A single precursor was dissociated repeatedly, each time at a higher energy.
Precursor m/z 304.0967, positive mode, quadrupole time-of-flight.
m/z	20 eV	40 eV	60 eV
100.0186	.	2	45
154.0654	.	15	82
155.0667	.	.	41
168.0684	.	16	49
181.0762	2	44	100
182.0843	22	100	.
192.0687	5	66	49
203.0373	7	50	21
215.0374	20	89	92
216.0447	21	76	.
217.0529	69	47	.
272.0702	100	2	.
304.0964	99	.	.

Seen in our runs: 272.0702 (C13H11ClN5+) tops the low-energy scan, 181.0762 (C12H9N2+) tops the high-energy scan.
Precursor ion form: [M+H]+. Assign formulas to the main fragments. 272.0702 C13H11ClN5+, 217.0529 C12H10ClN2+, 216.0447 C12H9ClN2+, 215.0374 C12H8ClN2+, 203.0373 C11H8ClN2+, 182.0843 C12H10N2+, 181.0762 C12H9N2+, 168.0684 C11H8N2+. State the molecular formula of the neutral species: C14H14ClN5O. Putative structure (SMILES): c1c(Cl)ccc(C#N)c1N1CC(OC)C(c2c[nH]nn2)C1. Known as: 4-chloro-2-[(3S,4S)-3-methoxy-4-(1H-1,2,3-triazol-4-yl)pyrrolidin-1-yl]benzonitrile.
